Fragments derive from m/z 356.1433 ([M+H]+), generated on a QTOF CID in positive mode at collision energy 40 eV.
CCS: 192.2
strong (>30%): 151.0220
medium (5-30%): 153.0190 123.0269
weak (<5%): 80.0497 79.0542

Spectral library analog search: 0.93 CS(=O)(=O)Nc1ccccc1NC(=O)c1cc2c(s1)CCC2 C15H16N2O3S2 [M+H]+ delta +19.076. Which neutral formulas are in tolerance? C19H18F5N (+0.2 ppm), C17H15F2N7 (+0.9 ppm), C19H21N3O2S (+1.6 ppm), C14H16F3N7O (-2.3 ppm), C15H27ClFNO3S (-6.7 ppm); 72 CHNOPSFCl formulas within 10 ppm. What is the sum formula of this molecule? C19H21N3O2S. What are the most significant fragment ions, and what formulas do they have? 151.0220 C8H7OS+, 123.0269 C7H7S+, 80.0497 C5H6N+. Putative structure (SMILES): CSc1ccc(C(=O)N2CCCN(C(=O)c3ccncc3)CC2)cc1.
